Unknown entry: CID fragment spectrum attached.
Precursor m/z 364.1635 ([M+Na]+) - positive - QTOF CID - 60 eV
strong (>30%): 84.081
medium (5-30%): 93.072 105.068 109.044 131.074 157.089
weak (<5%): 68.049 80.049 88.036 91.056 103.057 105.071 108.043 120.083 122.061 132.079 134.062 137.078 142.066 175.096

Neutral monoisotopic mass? 341.1739. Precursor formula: C19H23N3NaO3+. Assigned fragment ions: 157.089 C11H11N+; 93.072 C7H9+; 84.081 C5H10N+. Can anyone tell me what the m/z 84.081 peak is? C5H10N+. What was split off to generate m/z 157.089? C8H12N2NaO3. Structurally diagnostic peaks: 91.056 = benzyl/tropylium. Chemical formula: C19H23N3O3. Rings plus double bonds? 10. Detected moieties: amide; methoxy; benzene ring. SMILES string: COc1ccc(C2CCCCCN2C(=O)c2ccc(=O)n(C)n2)cc1.
